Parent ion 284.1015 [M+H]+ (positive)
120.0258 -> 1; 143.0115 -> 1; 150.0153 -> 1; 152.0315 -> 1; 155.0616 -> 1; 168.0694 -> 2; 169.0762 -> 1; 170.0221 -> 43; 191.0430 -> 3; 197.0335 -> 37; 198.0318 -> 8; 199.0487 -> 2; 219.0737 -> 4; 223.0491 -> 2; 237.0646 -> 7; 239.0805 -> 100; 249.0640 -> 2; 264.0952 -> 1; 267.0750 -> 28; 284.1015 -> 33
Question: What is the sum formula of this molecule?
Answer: C13H12F3N3O
Question: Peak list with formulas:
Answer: 239.0805 C12H10F3N2+; 197.0335 C9H4F3N2+; 170.0221 C8H3F3N+
Question: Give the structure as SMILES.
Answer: N#Cc1ccc(N2CCC(C(N)=O)C2)cc1C(F)(F)F
Question: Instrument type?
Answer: Bruker timsTOF Pro 2
Question: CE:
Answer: 20/40/60 eV combined
Question: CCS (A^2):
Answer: 164.5
